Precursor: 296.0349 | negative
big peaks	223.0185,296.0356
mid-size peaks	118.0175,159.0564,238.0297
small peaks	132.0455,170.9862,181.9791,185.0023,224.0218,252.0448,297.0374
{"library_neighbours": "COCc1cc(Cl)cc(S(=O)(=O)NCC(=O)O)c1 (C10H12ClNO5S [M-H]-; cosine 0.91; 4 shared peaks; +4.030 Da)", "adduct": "[M-H]-", "candidate_formulas": "C11H11N3O5S (+0.8 ppm), C11H8F5NO3 (-0.9 ppm), C13H8N5O2P (+2.1 ppm), C14H10F3NOS (-4.5 ppm); 58 CHNOPSFCl formulas within 10 ppm", "formula": "C11H11N3O5S", "precursor_ion": "C11H10N3O5S-", "fragments": "252.0448 C10H10N3O3S-; 238.0297 C9H8N3O3S-; 223.0185 C9H7N2O3S-; 159.0564 C9H7N2O-; 118.0175 C6H2N2O-", "smiles": "O=C(O)CNS(=O)(=O)c1cnc2onc(C3CC3)c2c1", "instrument": "Bruker timsTOF Pro 2", "collision_energy": "20/40/60 eV combined", "ccs": "159.3"}
